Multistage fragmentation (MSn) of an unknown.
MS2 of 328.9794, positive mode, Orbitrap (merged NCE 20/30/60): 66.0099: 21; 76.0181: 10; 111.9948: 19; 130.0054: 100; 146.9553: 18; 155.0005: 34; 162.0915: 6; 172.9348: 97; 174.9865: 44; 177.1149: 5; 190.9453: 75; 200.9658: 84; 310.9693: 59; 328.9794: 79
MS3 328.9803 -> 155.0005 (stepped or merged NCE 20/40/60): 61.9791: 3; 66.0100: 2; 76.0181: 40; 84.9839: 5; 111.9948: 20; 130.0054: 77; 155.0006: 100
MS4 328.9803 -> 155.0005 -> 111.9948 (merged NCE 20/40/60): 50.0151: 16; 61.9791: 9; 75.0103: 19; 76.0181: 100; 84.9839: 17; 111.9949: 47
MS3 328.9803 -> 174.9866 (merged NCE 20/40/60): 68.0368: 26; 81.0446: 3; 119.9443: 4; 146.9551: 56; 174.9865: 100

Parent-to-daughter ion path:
C11H11BrClN4O+ -(C5H7BrN2)-> C6H4ClN2O+ -(CHNO)-> C5H3ClN+
C11H11BrClN4O+ -(C6H3ClN2O)-> C5H8BrN2+
ADDUCT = [M+H]+
FORMULA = C11H10BrClN4O
SMILES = Brc1cnn(CC)c1C(=O)Nc1ccc(Cl)cn1
